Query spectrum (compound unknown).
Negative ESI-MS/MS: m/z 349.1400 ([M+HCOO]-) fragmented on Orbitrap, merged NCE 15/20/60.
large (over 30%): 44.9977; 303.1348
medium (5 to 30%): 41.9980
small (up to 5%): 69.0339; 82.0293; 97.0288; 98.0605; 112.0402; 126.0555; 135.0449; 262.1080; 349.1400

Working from [M+HCOO]-: M = 349.1400 - 44.9982 = 304.1418 Da.
16 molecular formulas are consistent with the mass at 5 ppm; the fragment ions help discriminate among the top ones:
C14H22F2N2OS -1.0 ppm, 54%
C16H20N2O4 -1.7 ppm, 54%
C8H22ClFN6O3 -2.6 ppm, 55%
C16H26ClFS -3.2 ppm, 52%
C9H20N8O2S -3.9 ppm, 53%
Equal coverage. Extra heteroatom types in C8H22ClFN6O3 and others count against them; C16H20N2O4 stands (-1.7 ppm, RDBE 8).
MS2 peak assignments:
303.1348 C16H19N2O4-, loss of formic acid from the adduct (CH2O2)
262.1080 C14H16NO4-, loss of C3H5NO2
69.0339 C4H5O-, loss of C13H16N2O5
41.9980 CNO-, loss of C16H21NO5; cyanate
These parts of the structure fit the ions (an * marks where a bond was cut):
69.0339 *c1ccoc1*
Annotated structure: 2-(3,5-dimethyl-1,2-oxazol-4-yl)-N-[(4-hydroxy-4,5,6,7-tetrahydro-1-benzofuran-4-yl)methyl]acetamide (C16H20N2O4), Cc1noc(C)c1CC(=O)NCC1(O)CCCc2occc21
Note: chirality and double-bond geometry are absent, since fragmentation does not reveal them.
